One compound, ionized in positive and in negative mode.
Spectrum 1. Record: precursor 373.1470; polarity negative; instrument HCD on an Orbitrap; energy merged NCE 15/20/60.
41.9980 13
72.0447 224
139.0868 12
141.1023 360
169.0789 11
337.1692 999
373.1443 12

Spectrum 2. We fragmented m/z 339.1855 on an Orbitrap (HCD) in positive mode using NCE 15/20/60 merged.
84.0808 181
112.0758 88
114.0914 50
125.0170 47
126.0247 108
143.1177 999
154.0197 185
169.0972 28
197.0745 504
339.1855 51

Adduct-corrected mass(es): 338.1776 from 373.1470 as [M+Cl]-, 338.1782 from 339.1855 as [M+H]+.
Top-ranked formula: C16H26N4O2S. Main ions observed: from the [M+H]+ precursor, 197.0745 C9H13N2OS+, 154.0197 C6H6N2OS+, 143.1177 C7H15N2O+, 126.0247 C5H6N2S+, 84.0808 C5H10N+. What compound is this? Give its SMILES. CNC(=O)C1CCCN(C(=O)Nc2sc(C)nc2CC(C)C)C1.
